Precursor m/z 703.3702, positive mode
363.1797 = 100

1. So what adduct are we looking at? [2M+Na]+
2. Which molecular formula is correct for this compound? C19H24N4O2
3. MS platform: Bruker timsTOF Pro 2
4. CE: 20/40/60 eV combined
5. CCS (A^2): 271.0
